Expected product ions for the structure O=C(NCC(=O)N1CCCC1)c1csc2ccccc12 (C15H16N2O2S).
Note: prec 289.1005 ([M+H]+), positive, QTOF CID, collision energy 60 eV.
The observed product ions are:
strong (>30%): 89.039 133.011 [C8H5S+] 161.006 [C9H5OS+]
medium (5-30%): 72.081 [C4H10N+]
weak (<5%): 84.081 [C5H10N+]
